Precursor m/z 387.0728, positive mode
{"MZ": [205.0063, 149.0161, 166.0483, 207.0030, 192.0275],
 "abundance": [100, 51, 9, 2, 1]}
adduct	[M+H]+
formula	C17H14ClF3N2O3
smiles	NC(=O)C1CN(C(=O)c2ccc(-c3ccccc3Cl)o2)CC1C(F)(F)F
name	(3S,4S)-1-[5-(2-chlorophenyl)furan-2-carbonyl]-4-(trifluoromethyl)pyrrolidine-3-carboxamide
instrument	Bruker timsTOF Pro 2
collision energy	40 eV
ccs	181.7
